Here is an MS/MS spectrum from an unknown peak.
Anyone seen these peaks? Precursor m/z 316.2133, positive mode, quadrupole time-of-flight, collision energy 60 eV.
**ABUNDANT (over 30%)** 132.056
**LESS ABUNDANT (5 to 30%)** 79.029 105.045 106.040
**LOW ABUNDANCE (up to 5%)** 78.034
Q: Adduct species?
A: [M+H]+
Q: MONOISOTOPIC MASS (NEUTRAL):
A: 315.2059
Q: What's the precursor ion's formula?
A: C17H26N5O+
Q: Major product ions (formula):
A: 132.056 C7H6N3+; 78.034 C5H4N+
Q: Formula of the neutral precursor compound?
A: C17H25N5O
Q: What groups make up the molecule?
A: tertiary amine; morpholine; imidazole
Q: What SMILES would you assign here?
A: CN(CC1CC1)CC1CN(Cc2cnc3cnccn23)CCO1
